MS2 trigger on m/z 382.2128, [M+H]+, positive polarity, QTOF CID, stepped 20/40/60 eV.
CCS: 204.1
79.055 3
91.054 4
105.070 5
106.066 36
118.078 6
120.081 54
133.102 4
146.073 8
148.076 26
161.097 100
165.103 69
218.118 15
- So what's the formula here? C22H27N3O3
- Propose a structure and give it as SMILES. CNC(=O)C(NC(=O)CNC(=O)c1ccc(C(C)(C)C)cc1)c1ccccc1
